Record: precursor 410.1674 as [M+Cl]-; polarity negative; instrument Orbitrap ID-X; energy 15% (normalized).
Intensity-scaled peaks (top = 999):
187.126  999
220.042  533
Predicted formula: C20H29N3O2S. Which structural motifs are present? amide, lactam, thioether, benzene ring. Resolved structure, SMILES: CCCCN=C1SC(CC(=O)Nc2cccc(C)c2)C(=O)N1CCCC.
